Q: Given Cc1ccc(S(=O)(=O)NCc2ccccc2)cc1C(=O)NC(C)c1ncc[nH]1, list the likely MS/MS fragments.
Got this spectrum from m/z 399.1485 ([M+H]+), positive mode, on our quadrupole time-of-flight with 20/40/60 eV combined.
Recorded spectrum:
95.061 100 C5H7N2+
399.150 50 C20H23N4O3S+
91.055 26 C7H7+
119.049 14 C8H7O+
288.069 14 C15H14NO3S+
183.011 8 C8H7O3S+
135.044 5
305.096 3 C15H17N2O3S+
198.022 3 C8H8NO3S+
185.108 3
